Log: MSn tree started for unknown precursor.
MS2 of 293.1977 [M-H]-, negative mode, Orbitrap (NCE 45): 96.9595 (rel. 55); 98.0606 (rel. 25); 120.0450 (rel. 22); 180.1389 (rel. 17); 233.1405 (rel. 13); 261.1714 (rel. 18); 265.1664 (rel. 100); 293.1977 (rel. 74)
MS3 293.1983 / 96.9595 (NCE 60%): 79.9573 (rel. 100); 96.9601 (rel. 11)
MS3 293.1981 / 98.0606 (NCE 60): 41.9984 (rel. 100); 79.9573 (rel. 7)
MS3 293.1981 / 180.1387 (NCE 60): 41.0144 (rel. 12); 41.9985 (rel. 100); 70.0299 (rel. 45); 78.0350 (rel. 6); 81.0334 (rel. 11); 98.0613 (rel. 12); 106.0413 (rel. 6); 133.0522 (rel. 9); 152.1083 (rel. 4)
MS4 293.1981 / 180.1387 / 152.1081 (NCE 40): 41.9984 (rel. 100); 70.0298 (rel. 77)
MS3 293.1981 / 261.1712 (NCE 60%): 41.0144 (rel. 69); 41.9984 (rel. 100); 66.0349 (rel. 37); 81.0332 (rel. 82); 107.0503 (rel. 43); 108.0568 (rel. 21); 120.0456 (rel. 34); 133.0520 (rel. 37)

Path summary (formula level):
C15H25N4O2-, minus C10H17N3O gives C5H8NO-
C15H25N4O2-, minus C4H7N3O gives C11H18NO-, minus C2H4 gives C9H14NO-
C15H25N4O2-, minus CH4O gives C14H21N4O-
Formula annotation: C15H26N4O2. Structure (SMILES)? C1CCC1(Cc1cn[nH]n1)C(=O)NCC(CC)(CC)OC.
